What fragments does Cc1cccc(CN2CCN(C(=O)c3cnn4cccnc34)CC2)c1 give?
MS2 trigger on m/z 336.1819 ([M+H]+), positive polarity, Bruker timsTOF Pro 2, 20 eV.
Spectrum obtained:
105.0706; 8 / 113.0716; 12 / 146.0358; 100 / 189.0775; 6 / 224.1186; 2 / 230.1044; 4 / 293.1401; 3 / 336.1824; 77
